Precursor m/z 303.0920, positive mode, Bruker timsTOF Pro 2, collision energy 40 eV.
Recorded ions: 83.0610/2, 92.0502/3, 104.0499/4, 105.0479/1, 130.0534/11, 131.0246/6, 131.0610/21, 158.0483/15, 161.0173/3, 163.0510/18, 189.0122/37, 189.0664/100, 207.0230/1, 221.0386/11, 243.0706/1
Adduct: [M+H]+
Candidate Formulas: C14H14N4O2S (+3.2 ppm), C9H15ClN8S (+6.1 ppm), C10H18Cl2F2N4 (-9.7 ppm); 53 CHNOPSFCl formulas within 10 ppm
Formula: C14H14N4O2S
Rdbe: 10
Smiles: COC(=O)c1cccn2cc(CSc3nccn3C)nc12
